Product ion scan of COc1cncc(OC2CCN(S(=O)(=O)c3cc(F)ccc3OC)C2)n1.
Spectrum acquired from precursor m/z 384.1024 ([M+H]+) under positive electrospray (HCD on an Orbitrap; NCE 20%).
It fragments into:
abundant (> 30 %): 384.1024 [C16H19FN3O5S+]	258.0597 [C11H13FNO3S+]	207.0124	127.0501 [C5H7N2O2+] | less abundant (5–30 %): 167.0815 [C8H11N2O2+] | low abundance (≤ 5 %): 189.0019 [C7H6FO3S+]	84.0442 [C4H6NO+]	68.0493 [C4H6N+]
